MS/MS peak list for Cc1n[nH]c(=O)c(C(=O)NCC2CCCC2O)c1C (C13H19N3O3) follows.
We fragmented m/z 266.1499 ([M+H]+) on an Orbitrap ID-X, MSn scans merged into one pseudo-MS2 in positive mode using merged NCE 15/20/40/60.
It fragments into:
266.1501(15%)
248.1397(55%)
230.1293(3%)
180.0769(22%)
169.0608(100%)
168.0768(79%)
151.0502(8%)
150.0661(5%)
98.0963(9%)
95.0490(14%)
81.0697(26%)
79.0540(15%)
77.0385(4%)
67.0541(17%)
65.0385(7%)
55.0178(14%)
54.0338(5%)
53.0385(4%)
42.0339(4%)
41.0386(5%)
